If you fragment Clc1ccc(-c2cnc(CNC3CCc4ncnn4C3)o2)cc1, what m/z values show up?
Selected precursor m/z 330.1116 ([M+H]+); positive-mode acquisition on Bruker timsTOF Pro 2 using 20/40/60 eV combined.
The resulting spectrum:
Tall (over 30%): 137.0158, 192.0219 [C10H7ClNO+] | Medium (5 to 30%): 101.0389, 102.0466, 122.0718 [C6H8N3+], 138.9948, 151.0984 [C7H11N4+], 330.1123 [C16H17ClN5O+] | Short (up to 5%): 110.9998 [C6H4Cl+], 125.0159 [C7H6Cl+], 180.0215 [C9H7ClNO+]
Ion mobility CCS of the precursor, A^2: 184.9
